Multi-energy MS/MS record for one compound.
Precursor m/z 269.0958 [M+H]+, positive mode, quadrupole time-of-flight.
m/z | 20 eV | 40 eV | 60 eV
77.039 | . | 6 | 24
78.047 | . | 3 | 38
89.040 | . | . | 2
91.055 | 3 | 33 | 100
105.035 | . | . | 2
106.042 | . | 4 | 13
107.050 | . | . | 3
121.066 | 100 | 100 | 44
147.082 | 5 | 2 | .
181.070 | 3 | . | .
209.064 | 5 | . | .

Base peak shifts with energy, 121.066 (C8H9O+) first, then 91.055 (C7H7+) at the top of the ramp.
Fragments	121.066 C8H9O+, 106.042 C7H6O+, 91.055 C7H7+, 78.047 C6H6+, 77.039 C6H5+
Formula	C12H16N2O3S
Name	(2-{[(3-methoxyphenyl)methyl]sulfanyl}propanoyl)urea
Smiles	COc1cccc(CSC(C)C(=O)NC(N)=O)c1
